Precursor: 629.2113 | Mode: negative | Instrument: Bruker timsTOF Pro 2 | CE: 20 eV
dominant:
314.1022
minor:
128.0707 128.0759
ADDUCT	[2M-H]-
FORMULA	C15H16F3NO3
RDBE	7
SMILES	O=C(Cc1cccc(C(F)(F)F)c1)NC1(C(=O)O)CCCC1
NAME	1-{2-[3-(trifluoromethyl)phenyl]acetamido}cyclopentane-1-carboxylic acid
